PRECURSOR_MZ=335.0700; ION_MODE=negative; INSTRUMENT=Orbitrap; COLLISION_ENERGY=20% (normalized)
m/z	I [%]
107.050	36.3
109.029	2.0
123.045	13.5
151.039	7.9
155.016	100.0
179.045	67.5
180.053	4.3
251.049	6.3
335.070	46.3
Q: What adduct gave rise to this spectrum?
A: [M-H]-
Q: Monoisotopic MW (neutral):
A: 336.0780
Q: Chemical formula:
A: C15H16N2O5S
Q: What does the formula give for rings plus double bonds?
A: 9
Q: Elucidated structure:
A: O=S(=O)(NNc1oc(C)cc(=O)c1C(C)=O)c1ccc(C)cc1
